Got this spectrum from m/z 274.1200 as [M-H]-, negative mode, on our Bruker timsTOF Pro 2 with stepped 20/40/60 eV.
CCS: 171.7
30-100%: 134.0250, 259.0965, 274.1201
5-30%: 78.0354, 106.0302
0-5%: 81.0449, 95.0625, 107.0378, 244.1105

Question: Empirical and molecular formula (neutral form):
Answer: C14H17N3O3
Question: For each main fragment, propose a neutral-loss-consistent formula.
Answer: 259.0965 C13H13N3O3-; 134.0250 C7H4NO2-; 107.0378 C6H5NO-; 106.0302 C6H4NO-; 78.0354 C5H4N-
Question: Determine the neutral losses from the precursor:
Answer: CH3 (a methyl radical) to 259.0965
Question: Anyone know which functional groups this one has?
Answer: amide, alcohol, methoxy, benzene ring, pyrazole
Question: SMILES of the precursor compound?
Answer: COc1ccc(NC(=O)Cn2cc(CCO)cn2)cc1
